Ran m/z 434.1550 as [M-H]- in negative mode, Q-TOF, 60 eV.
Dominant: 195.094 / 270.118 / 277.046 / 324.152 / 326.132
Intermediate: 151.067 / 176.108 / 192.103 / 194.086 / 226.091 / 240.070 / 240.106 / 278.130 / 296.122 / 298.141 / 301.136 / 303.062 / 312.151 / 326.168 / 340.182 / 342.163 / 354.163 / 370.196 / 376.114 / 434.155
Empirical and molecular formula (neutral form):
C21H26FN3O4S
Identify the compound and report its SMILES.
CCN(CC)C(=O)c1ccc(S(=O)(=O)Nc2cc(F)cc(N3CCOCC3)c2)cc1
